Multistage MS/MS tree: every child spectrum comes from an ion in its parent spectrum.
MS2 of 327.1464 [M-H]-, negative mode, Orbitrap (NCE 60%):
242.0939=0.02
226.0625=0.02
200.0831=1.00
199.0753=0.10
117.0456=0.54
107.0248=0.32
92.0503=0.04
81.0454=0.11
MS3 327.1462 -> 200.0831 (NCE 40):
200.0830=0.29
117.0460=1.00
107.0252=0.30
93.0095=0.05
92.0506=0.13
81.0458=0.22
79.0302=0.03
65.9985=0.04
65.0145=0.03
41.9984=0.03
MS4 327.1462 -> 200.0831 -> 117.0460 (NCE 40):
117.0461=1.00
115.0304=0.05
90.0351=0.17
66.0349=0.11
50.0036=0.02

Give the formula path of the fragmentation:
C17H19N4O3- -(C6H9NO2)-> C11H10N3O-
Q: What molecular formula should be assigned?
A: C17H20N4O3
Q: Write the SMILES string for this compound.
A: Cc1cc(=O)nc(-c2ccc(NC(=O)CC3COCCN3)cc2)[nH]1
